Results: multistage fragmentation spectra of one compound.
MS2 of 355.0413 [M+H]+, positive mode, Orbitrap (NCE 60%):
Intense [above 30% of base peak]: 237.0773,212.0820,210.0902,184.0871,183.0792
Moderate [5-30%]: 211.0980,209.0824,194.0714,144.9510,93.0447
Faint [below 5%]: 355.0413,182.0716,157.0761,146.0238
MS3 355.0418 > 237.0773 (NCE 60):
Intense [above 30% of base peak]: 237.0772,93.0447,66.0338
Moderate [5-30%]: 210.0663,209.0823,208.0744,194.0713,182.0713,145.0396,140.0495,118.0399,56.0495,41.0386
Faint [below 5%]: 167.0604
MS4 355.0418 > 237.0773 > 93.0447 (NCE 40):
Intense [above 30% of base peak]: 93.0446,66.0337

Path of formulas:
C17H12ClN4OS+ -(C4H3ClS)-> C13H9N4O+
formula: C17H11ClN4OS
smiles: O=C(Nc1ccc(-c2nc3ccncc3[nH]2)cc1)c1cc(Cl)cs1
